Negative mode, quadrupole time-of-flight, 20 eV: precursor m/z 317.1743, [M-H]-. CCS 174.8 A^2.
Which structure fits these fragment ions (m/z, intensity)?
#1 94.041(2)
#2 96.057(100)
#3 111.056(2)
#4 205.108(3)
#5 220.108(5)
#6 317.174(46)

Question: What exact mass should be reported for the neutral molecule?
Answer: 318.1804
Question: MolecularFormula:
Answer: C15H22N6O2
Question: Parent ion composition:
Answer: C15H21N6O2-
Question: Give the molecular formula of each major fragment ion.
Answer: 220.108 C11H14N3O2-, 96.057 C4H6N3-
Question: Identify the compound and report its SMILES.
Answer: C1CCC(NC(=O)Cc2cnnn2C)C1Oc1cnn(CC)c1
